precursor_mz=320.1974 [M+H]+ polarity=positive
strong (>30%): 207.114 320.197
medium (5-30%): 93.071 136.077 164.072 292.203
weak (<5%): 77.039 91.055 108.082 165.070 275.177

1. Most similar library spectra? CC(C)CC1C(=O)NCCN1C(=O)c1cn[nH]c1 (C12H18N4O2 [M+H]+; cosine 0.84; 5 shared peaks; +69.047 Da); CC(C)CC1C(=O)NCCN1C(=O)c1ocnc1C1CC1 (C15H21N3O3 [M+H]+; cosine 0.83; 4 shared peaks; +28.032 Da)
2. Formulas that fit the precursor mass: C10H25N9OS (-0.5 ppm), C17H25N3O3 (+1.7 ppm), C10H22FN9O2 (+6.5 ppm), C17H25F4N (-6.9 ppm); 16 CHNOPSFCl formulas within 10 ppm
3. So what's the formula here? C17H25N3O3
4. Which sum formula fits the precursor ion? C17H26N3O3+
5. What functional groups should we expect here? amide, lactam, pyridine, piperazine
6. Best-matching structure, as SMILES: CC(C)CC1C(=O)NCCN1C(=O)c1cc(C(C)C)[nH]c(=O)c1
7. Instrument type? Bruker timsTOF Pro 2
8. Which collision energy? 20/40/60 eV combined
9. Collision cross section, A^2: 181.1
